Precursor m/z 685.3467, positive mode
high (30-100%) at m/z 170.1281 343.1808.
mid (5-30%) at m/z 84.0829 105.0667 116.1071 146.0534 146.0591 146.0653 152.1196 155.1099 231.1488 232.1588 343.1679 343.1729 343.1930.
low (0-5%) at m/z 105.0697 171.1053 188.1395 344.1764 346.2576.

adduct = [2M+H]+
neutral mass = 342.1692
formula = C18H22N4O3
rdbe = 10
smiles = O=C1CC(C(=O)N2CCC(N3CCNC3=O)CC2)c2ccccc2N1
name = 4-[4-(2-oxoimidazolidin-1-yl)piperidine-1-carbonyl]-1,2,3,4-tetrahydroquinolin-2-one
instrument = Bruker timsTOF Pro 2
collision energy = 60 eV
ccs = 248.8
